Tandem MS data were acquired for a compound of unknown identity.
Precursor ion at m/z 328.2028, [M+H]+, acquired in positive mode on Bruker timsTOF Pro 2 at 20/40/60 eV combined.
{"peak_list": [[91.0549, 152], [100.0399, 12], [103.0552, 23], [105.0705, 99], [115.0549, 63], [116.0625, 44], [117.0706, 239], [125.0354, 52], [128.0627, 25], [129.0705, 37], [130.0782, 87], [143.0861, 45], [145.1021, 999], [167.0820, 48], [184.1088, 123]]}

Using [M+H]+, the arithmetic 328.2028 - 1.0073 gives 327.1955 Da for M.
Entry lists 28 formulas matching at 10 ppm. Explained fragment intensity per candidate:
C12H25N9S +0.5 ppm, 89%
C16H26FN3O3 -0.9 ppm, 93%
C19H25N3O2 +2.6 ppm, 100%
C16H29N3O2S -7.7 ppm, 92%
C24H25N -9.7 ppm, 89%
Note: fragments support C19H25N3O2 best. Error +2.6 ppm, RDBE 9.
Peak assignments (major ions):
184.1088 C8H14N3O2+, loss of C11H12
145.1021 C11H13+, loss of C8H13N3O2
130.0782 C10H10+, loss of C9H16N3O2
117.0706 C9H9+, loss of C10H17N3O2
115.0549 C9H7+, loss of C10H19N3O2
105.0705 C8H9+, loss of C11H17N3O2
91.0549 C7H7+, loss of C12H19N3O2; benzyl/tropylium
The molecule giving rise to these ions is CC(C)c1noc(CCC(=O)NC2CCCCc3ccccc32)n1 (C19H25N3O2).
